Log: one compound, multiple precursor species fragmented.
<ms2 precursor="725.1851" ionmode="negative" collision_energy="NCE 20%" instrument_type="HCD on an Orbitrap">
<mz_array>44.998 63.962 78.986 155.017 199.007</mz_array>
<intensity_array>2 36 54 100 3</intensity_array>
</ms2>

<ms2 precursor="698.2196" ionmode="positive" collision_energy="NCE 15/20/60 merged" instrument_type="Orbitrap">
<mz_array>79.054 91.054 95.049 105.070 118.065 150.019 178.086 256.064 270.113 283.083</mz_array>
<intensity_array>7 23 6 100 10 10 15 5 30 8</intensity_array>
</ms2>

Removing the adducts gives 680.1869 from 725.1851 as [M+HCOO]-; 680.1858 from 698.2196 as [M+NH4]+.
{"formula": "C34H36N2O9S2", "fragments": "from the [M+HCOO]- precursor, 155.017 C7H7O2S-; 78.986 CH3O2S-; 63.962 O2S-", "smiles": "COC(=O)CN(c1ccc(CN(c2ccc(OCc3ccc(C)cc3)c(C(=O)OC)c2)S(=O)(=O)Cc2ccccc2)cc1)S(C)(=O)=O", "name": "PTP1B-IN-2"}
